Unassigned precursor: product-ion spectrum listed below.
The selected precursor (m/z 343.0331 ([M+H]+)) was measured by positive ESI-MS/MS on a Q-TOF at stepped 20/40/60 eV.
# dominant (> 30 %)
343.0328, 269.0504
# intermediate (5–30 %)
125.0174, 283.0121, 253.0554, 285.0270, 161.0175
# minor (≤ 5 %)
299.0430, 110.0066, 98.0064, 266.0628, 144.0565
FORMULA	C15H10N4O2S2
GROUPS	carboxylic acid; thioether; benzene ring; thiophene; pyrimidine
SMILES	O=C(O)CSc1nc2ccccc2c2nc(-c3ccsc3)nn12
NAME	2-{[2-(thiophen-3-yl)-[1,2,4]triazolo[1,5-c]quinazolin-5-yl]sulfanyl}acetic acid
